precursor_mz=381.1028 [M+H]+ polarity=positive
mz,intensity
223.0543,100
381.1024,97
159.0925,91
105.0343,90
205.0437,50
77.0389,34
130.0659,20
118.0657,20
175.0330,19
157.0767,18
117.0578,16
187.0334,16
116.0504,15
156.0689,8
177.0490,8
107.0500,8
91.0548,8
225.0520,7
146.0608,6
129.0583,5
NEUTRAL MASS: 380.0943
FORMULA: C19H16N4O3S
PRECURSOR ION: C19H17N4O3S+
FRAGMENTS: 205.0437 C10H9N2OS+, 175.0330 C9H7N2S+, 159.0925 C10H11N2+, 157.0767 C10H9N2+, 77.0389 C6H5+
SMILES: Cc1ccccc1-n1ccnc1S(=O)(=O)Cc1noc(-c2ccccc2)n1
NAME: 3-({[1-(2-methylphenyl)-1H-imidazol-2-yl]sulfonyl}methyl)-5-phenyl-1,2,4-oxadiazole
INSTRUMENT: Bruker timsTOF Pro 2
COLLISION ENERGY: stepped 20/40/60 eV
CCS: 185.3
